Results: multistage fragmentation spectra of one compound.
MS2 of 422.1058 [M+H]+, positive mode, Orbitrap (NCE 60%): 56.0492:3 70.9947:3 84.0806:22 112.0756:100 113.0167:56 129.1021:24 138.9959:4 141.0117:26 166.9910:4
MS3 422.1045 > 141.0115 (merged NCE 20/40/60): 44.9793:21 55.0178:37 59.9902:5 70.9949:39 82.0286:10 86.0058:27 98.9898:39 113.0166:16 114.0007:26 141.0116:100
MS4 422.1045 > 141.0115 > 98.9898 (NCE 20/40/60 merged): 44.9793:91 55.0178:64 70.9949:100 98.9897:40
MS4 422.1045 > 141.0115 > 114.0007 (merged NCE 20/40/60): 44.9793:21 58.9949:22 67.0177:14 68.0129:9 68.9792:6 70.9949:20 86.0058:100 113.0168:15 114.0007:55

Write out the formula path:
C18H21ClN5O3S+ -(C13H16ClN3O2)-> C5H5N2OS+ -(CH2N2)-> C4H3OS+
C18H21ClN5O3S+ -(C13H16ClN3O2)-> C5H5N2OS+ -(CHN)-> C4H4NOS+
FORMULA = C18H20ClN5O3S
NAME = 1-[2-(2-{[(4-CHLOROPHENYL)CARBAMOYL]AMINO}-1,3-THIAZOL-4-YL)ACETYL]PIPERIDINE-4-CARBOXAMIDE
SMILES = NC(=O)C1CCN(C(=O)Cc2csc(NC(=O)Nc3ccc(Cl)cc3)n2)CC1
